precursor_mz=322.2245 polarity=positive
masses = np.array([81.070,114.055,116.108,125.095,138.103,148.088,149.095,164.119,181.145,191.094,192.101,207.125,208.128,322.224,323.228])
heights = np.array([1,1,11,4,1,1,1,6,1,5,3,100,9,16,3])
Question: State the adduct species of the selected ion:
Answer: [M+H]+
Question: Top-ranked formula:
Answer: C16H27N5O2
Question: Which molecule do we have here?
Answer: 2-(2-hydroxyethyl)-N-[3-(propan-2-yl)-5H,6H,7H,8H-[1,2,4]triazolo[4,3-a]pyridin-6-yl]pyrrolidine-1-carboxamide
Question: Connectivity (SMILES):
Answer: C1Cc2nnc(C(C)C)n2CC1NC(=O)N1CCCC1CCO
Question: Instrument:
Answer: Bruker timsTOF Pro 2
Question: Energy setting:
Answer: stepped 20/40/60 eV
Question: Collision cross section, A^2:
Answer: 177.1
